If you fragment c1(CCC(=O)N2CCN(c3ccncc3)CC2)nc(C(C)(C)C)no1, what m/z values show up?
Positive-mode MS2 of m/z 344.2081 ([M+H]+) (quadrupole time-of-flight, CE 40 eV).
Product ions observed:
HIGH, above 30% of base peak: 218.1295 [C12H16N3O+] 246.1246 [C13H16N3O2+]. MID, 5-30%: 121.0766 [C7H9N2+] 124.0762 [C7H10NO+] 126.0556 162.1031 [C9H12N3+] 164.1189 [C9H14N3+] 288.1458 [C14H18N5O2+].
Ion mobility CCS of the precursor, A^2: 181.9
